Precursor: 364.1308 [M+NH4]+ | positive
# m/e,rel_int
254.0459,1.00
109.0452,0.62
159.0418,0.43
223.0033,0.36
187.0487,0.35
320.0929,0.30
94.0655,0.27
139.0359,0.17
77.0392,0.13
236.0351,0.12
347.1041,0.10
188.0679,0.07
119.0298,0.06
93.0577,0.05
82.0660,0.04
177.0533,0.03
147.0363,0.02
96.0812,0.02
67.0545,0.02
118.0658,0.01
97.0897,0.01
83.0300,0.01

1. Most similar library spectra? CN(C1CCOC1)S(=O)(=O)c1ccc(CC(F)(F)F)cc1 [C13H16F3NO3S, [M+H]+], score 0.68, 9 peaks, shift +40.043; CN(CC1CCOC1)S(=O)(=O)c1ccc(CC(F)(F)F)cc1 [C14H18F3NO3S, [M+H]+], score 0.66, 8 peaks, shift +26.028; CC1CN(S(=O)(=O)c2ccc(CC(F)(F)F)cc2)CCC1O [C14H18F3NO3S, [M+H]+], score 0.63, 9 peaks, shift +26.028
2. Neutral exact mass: 346.0963
3. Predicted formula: C15H17F3N2O2S
4. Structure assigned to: N-(1-cyano-1-cyclopropylethyl)-N-methyl-4-(2,2,2-trifluoroethyl)benzene-1-sulfonamide
5. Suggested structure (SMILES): CN(C(C)(C#N)C1CC1)S(=O)(=O)c1ccc(CC(F)(F)F)cc1
6. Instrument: Bruker timsTOF Pro 2
7. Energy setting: stepped 20/40/60 eV
8. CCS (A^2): 186.1
